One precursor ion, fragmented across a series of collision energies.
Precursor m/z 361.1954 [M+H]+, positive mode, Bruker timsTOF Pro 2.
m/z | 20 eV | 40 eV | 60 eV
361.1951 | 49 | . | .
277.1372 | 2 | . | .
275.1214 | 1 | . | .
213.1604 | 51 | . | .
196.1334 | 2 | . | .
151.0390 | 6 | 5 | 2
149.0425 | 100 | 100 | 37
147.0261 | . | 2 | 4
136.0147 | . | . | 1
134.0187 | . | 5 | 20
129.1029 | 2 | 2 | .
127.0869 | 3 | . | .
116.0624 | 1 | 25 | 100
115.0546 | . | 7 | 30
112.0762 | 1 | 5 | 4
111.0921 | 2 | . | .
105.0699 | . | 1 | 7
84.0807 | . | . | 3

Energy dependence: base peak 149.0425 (C9H9S+) at low CE -> 116.0624 (C9H8+) at high CE.
1. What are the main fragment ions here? 213.1604 C11H21N2O2+; 149.0425 C9H9S+; 134.0187 C8H6S+; 116.0624 C9H8+; 115.0546 C9H7+
2. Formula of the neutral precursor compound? C20H28N2O2S
3. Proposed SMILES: CC(C)(C)C(=O)N1CCC(C(=O)NC2CCSc3ccccc32)CC1
